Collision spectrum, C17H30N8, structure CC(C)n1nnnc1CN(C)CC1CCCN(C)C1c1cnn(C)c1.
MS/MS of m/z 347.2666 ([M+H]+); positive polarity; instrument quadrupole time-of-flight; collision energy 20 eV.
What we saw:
m/z	97.077	110.097	168.125	192.150	235.193	347.267
abundance	13	2	100	20	2	27
annotation	C5H9N2+	C7H12N+	C7H14N5+	C11H18N3+	C13H23N4+	C17H31N8+
CCS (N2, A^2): 184.8
